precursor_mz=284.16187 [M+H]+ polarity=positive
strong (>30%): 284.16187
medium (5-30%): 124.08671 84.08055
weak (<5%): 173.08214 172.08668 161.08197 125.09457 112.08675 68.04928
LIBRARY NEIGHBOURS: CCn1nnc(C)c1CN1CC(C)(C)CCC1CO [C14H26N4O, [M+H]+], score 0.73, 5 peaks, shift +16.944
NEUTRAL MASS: 283.1545
CANDIDATE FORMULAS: C14H17N7 (+0.2 ppm), C16H20F3N (-0.7 ppm), C13H21F4NO (-4.7 ppm); 10 CHNOPSFCl formulas within 5 ppm
FORMULA: C14H17N7
FRAGMENTS: 125.09457 C6H11N3+; 124.08671 C6H10N3+; 112.08675 C5H10N3+
RDBE: 10
SMILES: CCn1nnc(C)c1CNc1cnn(-c2ccccc2)n1
INSTRUMENT: Orbitrap ID-X
COLLISION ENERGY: NCE 20%
